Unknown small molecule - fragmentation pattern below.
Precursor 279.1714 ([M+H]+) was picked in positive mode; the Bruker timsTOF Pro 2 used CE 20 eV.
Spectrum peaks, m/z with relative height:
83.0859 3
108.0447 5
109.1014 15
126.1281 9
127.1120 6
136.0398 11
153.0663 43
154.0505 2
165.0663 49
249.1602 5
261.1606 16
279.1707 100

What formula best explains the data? C15H22N2O3. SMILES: COc1ccnc(C(=O)NCC2CCOC2C(C)C)c1. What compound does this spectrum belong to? 4-methoxy-N-{[(2R,3R)-2-(propan-2-yl)oxolan-3-yl]methyl}pyridine-2-carboxamide.
